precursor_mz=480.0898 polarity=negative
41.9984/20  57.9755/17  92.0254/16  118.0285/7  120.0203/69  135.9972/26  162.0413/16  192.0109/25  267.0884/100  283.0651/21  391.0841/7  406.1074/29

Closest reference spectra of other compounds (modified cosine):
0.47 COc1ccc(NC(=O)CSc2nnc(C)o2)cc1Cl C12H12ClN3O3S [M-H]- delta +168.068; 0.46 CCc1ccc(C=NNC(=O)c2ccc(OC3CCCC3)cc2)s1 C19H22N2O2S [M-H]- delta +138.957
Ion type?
[M-H]-
Formulas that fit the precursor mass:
C23H20ClN5O3S (-1.0 ppm), C11H23ClF2N9O4PS (-3.6 ppm), C15H27Cl2F2N5O2S2 (+4.0 ppm); 201 CHNOPSFCl formulas within 5 ppm
Chemical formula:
C23H20ClN5O3S
What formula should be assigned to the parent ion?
C23H19ClN5O3S-
Diagnostic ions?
41.9984 = cyanate
double_bond_equivalents:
16
Report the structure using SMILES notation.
COc1ccc(NC(=O)CSc2nc3nccnc3c(=O)n2Cc2ccc(C)cc2)cc1Cl
Known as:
N-(3-chloro-4-methoxyphenyl)-2-({3-[(4-methylphenyl)methyl]-4-oxo-3,4-dihydropteridin-2-yl}sulfanyl)acetamide
Instrument:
Orbitrap ID-X, MSn scans merged into one pseudo-MS2
Energy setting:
merged NCE 15/20/40/60
